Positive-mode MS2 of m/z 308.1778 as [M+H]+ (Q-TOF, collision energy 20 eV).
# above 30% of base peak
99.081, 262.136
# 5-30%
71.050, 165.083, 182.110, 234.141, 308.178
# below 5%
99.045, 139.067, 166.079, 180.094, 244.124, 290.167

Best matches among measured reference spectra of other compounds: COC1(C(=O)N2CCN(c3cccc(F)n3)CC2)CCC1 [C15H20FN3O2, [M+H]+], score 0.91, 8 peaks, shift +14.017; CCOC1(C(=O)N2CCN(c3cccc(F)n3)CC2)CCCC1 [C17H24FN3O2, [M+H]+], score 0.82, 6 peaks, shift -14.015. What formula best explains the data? C16H22FN3O2. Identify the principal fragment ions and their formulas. 262.136 C14H17FN3O+, 182.110 C9H13FN3+, 99.081 C6H11O+. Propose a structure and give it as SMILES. CCOC1(C(=O)N2CCN(c3cccc(F)n3)CC2)CCC1.
